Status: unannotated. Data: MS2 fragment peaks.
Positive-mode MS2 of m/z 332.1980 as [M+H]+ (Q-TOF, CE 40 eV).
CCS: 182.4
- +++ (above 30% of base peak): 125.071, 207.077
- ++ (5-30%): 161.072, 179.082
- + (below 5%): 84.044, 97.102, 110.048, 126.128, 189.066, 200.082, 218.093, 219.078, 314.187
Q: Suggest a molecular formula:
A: C18H25N3O3
Q: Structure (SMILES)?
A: COc1ccncc1NC(=O)C1CC(=O)N(C2CCC(C)CC2)C1
